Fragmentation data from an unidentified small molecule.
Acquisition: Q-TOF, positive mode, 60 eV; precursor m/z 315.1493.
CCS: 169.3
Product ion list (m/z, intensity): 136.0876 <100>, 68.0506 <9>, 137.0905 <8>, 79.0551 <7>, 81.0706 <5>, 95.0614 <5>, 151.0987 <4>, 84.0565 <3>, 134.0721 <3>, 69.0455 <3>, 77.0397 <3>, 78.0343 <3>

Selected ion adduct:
[M+H]+
Neutral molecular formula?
C13H22N4O3S
Substructure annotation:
sulfonamide
Compound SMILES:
Cc1nc2n(n1)CCCC2NS(=O)(=O)CC1CCCCO1
